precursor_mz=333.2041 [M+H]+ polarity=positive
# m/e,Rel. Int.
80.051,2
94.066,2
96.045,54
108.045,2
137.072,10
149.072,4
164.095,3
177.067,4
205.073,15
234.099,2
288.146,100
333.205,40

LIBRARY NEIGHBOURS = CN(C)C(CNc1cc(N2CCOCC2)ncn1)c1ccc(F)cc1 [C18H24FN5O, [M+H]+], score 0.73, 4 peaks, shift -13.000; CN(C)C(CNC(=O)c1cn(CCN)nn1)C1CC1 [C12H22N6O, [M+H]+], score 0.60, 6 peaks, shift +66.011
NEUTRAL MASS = 332.1961
FORMULA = C16H24N6O2
PRECURSOR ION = C16H25N6O2+
FRAGMENTS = 288.146 C14H18N5O2+; 205.073 C9H9N4O2+; 137.072 C7H9N2O+; 96.045 C5H6NO+
NEUTRAL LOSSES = C2H7N (dimethylamine or ethylamine) to 288.146
SMILES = Cc1cc(Cn2nnc(C(=O)NCC(C3CC3)N(C)C)c2C)on1
INSTRUMENT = Bruker timsTOF Pro 2
COLLISION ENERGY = stepped 20/40/60 eV
CCS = 188.5
